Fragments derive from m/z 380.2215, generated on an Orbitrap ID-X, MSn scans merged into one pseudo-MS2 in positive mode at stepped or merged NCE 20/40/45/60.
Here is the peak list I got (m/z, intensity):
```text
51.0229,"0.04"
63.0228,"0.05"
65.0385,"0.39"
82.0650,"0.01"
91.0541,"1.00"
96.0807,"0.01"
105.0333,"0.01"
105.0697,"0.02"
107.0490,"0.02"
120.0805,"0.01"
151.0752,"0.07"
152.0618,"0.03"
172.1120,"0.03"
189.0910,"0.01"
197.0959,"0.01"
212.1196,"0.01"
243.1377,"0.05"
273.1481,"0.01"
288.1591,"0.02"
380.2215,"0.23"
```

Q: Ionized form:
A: [M+H]+
Q: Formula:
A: C24H29NO3
Q: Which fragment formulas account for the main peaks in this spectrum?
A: 243.1377 C16H19O2+; 151.0752 C9H11O2+; 91.0541 C7H7+; 65.0385 C5H5+; 63.0228 C5H3+; 51.0229 C4H3+
Q: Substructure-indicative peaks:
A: 107.0490 = hydroxybenzyl, 91.0541 = benzyl/tropylium
Q: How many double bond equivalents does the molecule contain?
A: 11
Q: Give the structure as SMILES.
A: COc1cc2c(cc1OC)C(=O)C(CC1CCN(Cc3ccccc3)CC1)C2
Q: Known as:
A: donepezil
